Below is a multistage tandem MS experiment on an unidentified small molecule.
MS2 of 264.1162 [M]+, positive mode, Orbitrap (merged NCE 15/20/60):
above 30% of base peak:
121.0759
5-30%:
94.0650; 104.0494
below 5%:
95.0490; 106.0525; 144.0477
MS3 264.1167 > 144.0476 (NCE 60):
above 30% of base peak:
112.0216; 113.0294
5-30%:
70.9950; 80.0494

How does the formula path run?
C13H18N3OS+ -(C7H8N2)-> C6H10NOS+
State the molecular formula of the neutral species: C13H18N3OS+
2D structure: Nc1nc(C)ccc1C[n+]1csc(CCO)c1C
